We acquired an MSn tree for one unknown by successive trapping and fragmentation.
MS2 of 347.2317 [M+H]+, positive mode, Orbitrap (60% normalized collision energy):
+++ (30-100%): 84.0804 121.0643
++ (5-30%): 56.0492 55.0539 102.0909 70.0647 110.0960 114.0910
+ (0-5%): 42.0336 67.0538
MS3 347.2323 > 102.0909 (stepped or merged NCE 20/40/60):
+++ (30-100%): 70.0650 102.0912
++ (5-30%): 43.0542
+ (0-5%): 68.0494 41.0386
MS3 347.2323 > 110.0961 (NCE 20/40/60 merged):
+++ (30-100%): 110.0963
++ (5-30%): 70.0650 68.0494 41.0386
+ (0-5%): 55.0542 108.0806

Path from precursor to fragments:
C20H31N2O3+ -(C15H19NO2)-> C5H12NO+
C20H31N2O3+ -(C13H19NO3)-> C7H12N+
What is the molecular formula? C20H30N2O3. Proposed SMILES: C1CN(C(=O)CCc2ccc(OC)cc2)CCC1N1CCC(OC)C1.
